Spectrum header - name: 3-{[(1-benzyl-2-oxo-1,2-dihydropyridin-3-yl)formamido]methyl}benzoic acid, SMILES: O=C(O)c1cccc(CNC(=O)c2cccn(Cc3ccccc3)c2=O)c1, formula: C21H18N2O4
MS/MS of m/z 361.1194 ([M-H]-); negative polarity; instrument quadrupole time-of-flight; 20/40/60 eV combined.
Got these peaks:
high (30-100%) | 361.119 [C21H17N2O4-]
mid (5-30%) | 182.061 [C12H8NO-],184.077 [C12H10NO-],227.083 [C13H11N2O2-],315.114 [C20H15N2O2-]
low (0-5%) | 94.030 [C5H4NO-],226.072 [C13H10N2O2-],226.077
